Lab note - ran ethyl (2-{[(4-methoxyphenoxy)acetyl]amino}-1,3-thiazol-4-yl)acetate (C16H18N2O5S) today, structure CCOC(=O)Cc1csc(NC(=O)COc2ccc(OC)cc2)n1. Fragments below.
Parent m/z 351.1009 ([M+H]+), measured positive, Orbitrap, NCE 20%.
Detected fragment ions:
113.017 (7, C4H5N2S+), 186.046 (6, C7H10N2O2S+), 187.053 (34, C7H11N2O2S+), 199.053 (9, C8H11N2O2S+), 227.048 (9, C9H11N2O3S+), 228.056 (8, C9H12N2O3S+), 277.064 (49, C13H13N2O3S+), 351.100 (100, C16H19N2O5S+)
